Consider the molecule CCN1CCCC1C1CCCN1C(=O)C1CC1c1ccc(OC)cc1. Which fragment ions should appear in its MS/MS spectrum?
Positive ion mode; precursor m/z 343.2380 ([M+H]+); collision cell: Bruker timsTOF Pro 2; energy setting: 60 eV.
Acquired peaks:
strong (above 30% of base peak) at m/z 91.054 [C7H7+] 124.113 [C8H14N+] 132.057 [C9H8O+] 160.053 [C10H8O2+].
medium (5-30%) at m/z 77.039 [C6H5+] 79.054 [C6H7+] 96.081 [C6H10N+] 98.097 [C6H12N+] 115.055 [C9H7+] 117.070 [C9H9+] 127.055 [C10H7+] 128.062 [C10H8+] 131.050 [C9H7O+] 142.042 [C10H6O+] 143.049 [C10H7O+] 144.057 [C10H8O+] 147.081 [C10H11O+] 157.066 [C11H9O+] 175.075 [C11H11O2+].
Collision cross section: 190.8
